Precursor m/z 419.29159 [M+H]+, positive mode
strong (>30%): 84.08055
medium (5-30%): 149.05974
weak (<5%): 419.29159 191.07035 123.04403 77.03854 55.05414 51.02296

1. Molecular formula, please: C24H38N2O4
2. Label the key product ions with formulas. 191.07035 C11H11O3+; 149.05974 C9H9O2+; 84.08055 C5H10N+; 51.02296 C4H3+
3. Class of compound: Benzodioxanes / Benzo-1,4-dioxanes
4. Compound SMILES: CCCCCCCCC(=O)NC(CN1CCCC1)C(O)c1ccc2c(c1)OCCO2
5. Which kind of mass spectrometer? Orbitrap ID-X, MSn scans merged into one pseudo-MS2
6. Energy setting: stepped or merged NCE 20/30/40/60
